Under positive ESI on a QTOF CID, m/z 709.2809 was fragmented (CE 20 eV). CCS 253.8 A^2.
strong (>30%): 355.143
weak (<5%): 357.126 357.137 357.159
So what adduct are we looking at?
[2M+H]+
Candidate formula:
C15H22N4O4S
Which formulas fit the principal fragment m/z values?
355.143 C15H23N4O4S+
